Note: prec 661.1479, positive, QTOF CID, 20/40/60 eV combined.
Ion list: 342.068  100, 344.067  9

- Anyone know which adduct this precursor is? [2M+Na]+
- Identify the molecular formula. C15H14FN3O2S
- Key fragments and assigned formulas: 342.068 C15H14FN3NaO2S+
